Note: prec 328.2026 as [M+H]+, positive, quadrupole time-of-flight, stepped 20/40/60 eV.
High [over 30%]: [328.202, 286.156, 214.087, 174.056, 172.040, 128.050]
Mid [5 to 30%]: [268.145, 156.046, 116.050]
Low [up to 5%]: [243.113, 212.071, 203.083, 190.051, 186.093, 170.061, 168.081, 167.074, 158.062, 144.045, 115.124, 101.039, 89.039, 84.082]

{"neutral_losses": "C3H6 (propene) to 286.156", "formula": "C19H25N3O2", "smiles": "C(C)COc1nc2ccccc2cc1C(=O)N1CCC(CNC)C1"}
